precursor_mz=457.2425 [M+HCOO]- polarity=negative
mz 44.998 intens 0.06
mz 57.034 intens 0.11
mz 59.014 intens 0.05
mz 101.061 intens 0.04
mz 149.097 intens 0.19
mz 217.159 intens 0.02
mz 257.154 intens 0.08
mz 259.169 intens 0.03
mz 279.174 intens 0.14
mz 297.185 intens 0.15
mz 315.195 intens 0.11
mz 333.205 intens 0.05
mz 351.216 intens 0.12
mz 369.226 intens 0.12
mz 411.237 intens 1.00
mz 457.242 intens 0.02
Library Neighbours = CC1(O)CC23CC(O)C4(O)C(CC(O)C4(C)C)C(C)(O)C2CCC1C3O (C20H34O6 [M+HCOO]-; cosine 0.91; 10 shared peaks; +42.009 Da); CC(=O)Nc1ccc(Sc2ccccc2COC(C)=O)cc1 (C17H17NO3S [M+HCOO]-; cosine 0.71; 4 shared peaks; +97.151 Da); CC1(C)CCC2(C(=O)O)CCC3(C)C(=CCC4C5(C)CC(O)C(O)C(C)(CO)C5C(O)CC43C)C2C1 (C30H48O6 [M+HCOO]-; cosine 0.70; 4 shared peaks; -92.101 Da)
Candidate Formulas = C23H37FO3S (-1.1 ppm), C14H28F4N10 (+2.0 ppm), C13H33ClN10O3 (+4.2 ppm), C22H36O7 (-4.4 ppm), C20H39Cl2FN2O (+4.7 ppm); 32 CHNOPSFCl formulas within 5 ppm
Formula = C22H36O7
Rdbe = 5
Class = Prenol lipids / Diterpenoids
Smiles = CC(=O)OC1C2CCC3C(C)(O)C4CC(O)C(C)(C)C4(O)C(O)CC13CC2(C)O
Name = Grayanotoxin i
Main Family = Ericaceae
Instrument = Orbitrap ID-X
Collision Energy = stepped or merged NCE 15/20/60
